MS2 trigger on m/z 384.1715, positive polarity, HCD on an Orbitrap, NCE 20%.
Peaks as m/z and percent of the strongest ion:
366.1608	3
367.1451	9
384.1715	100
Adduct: [M+H]+
Neutral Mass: 383.1645
Precursor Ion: C21H23FN3O3+
Fragments: 367.1451 C21H20FN2O3+; 366.1608 C21H21FN3O2+
Neutral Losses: H3N (ammonia) to 367.1451; H2O (water) to 366.1608
Formula: C21H22FN3O3
Rdbe: 12
Groups: amide; aniline nitrogen; benzene ring; piperidine; aryl fluoride
Smiles: NC(=O)C1CCN(c2ccccc2NC(=O)C2Cc3cc(F)ccc3O2)CC1
